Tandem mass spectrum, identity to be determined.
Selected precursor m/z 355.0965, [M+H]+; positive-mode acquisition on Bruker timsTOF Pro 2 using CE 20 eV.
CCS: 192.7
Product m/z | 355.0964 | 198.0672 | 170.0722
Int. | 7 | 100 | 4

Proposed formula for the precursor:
C18H16ClN4O2+
What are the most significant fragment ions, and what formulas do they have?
170.0722 C10H8N3+
Peak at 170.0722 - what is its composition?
C10H8N3+
Precursor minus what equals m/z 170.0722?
C8H8ClNO2
Formula:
C18H15ClN4O2
Rings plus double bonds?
13
Compound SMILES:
COc1cc(Cl)ccc1NC(=O)c1cccc(Nc2cnccn2)c1
